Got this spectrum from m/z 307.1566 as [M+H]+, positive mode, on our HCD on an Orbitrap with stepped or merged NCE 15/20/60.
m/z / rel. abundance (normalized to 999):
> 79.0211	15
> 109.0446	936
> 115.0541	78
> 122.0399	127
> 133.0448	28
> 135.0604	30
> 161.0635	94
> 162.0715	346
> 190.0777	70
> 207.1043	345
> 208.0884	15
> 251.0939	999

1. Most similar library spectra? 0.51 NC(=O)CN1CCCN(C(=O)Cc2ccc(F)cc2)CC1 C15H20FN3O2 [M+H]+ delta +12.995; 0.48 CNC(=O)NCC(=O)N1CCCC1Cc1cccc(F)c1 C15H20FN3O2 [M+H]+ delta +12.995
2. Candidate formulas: C15H19FN4O2 (+0.4 ppm), C7H21ClF2N8O (-0.5 ppm), C15H27FOS2 (+1.9 ppm), C10H20ClFN8 (+3.2 ppm), C14H23FO6 (+4.8 ppm); 14 CHNOPSFCl formulas within 5 ppm
3. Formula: C15H19FN4O2
4. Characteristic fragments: 109.0446 = fluorobenzyl
5. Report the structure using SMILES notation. CC(C)(C)OC(=O)NCc1cn(Cc2ccccc2F)nn1
6. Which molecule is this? tert-butyl N-({1-[(2-fluorophenyl)methyl]-1H-1,2,3-triazol-4-yl}methyl)carbamate
